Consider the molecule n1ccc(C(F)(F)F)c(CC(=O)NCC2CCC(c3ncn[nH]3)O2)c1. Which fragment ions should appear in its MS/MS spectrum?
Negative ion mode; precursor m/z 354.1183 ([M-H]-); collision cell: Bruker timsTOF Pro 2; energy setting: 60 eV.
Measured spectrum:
# Dominant [30-100%]
108.0564 [C5H6N3-]; 167.0941 [C7H11N4O-]
# Intermediate [5-30%]
160.0383 [C7H5F3N-]; 120.0251 [C7H3FN-]; 186.0169 [C8H3F3NO-]; 138.0157 [C7H2F2N-]; 140.0315 [C7H4F2N-]
# Minor [0-5%]
82.0404 [C3H4N3-]; 81.0329 [C5H5O-]
